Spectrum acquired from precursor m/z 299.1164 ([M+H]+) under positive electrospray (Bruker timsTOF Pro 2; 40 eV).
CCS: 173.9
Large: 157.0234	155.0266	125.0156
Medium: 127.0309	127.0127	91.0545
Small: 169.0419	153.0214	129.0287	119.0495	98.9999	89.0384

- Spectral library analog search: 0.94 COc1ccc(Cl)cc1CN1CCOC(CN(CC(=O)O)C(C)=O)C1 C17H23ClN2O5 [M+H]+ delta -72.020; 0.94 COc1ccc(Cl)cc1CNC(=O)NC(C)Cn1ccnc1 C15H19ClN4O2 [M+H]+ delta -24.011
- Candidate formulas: C10H20FN2O5P (-0.9 ppm), C14H19ClN2O3 (+2.4 ppm), C10H23N2O4PS (-8.4 ppm); 38 CHNOPSFCl formulas within 10 ppm
- Suggest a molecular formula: C14H19ClN2O3
- Major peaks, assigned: 155.0266 C8H8ClO+; 127.0309 C7H8Cl+; 125.0156 C7H6Cl+
- Characteristic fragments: 125.0156 = chlorobenzyl
- Groups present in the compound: amide, benzene ring, aryl chloride
- Elucidated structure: CCNC(=O)C(C)NC(=O)COc1ccc(Cl)cc1C
- State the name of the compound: 2-[2-(4-chloro-2-methylphenoxy)acetamido]-N-ethylpropanamide
